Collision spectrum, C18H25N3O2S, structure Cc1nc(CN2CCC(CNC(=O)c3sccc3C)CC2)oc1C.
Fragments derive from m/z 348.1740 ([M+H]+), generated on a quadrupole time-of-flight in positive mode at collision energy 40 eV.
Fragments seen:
strong (>30%): 125.006 [C6H5OS+] 251.122 [C13H19N2OS+]
medium (5-30%): 110.061 [C6H8NO+] 110.097 [C7H12N+] 208.080 [C11H14NOS+]
weak (<5%): 98.097 [C6H12N+] 127.003 253.119
